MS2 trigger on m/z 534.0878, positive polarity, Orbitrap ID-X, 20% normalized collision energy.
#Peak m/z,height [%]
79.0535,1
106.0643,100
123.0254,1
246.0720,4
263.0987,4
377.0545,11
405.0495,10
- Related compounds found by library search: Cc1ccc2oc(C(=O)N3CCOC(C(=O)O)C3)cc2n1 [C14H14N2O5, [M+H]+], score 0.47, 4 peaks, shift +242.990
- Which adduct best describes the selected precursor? [M+H]+
- What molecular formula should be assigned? C23H15F8N3OS
